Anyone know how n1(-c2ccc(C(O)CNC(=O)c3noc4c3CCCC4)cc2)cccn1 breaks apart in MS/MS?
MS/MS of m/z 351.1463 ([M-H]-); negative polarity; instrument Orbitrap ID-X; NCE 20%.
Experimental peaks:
MZ, Abund, Ion
41.9979, 10, CNO-
66.0340, 4, 
122.0601, 100, 
228.0761, 11, 
